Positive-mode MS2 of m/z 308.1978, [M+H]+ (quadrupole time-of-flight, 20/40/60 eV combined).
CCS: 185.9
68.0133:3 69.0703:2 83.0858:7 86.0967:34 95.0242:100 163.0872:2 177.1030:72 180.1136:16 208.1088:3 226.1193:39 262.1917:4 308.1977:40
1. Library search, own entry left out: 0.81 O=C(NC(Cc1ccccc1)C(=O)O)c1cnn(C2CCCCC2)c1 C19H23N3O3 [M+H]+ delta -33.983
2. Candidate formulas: C14H30NO4P (-2.3 ppm), C15H30ClNO3 (-2.9 ppm), C16H25N3O3 (+3.0 ppm), C14H22FN7 (-5.0 ppm), C16H28ClF2N (+8.8 ppm); 14 CHNOPSFCl formulas within 10 ppm
3. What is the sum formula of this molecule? C16H25N3O3
4. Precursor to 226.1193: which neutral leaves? C6H10
5. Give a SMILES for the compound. CC(C)(C)C(NC(=O)c1cnn(C2CCCCC2)c1)C(=O)O
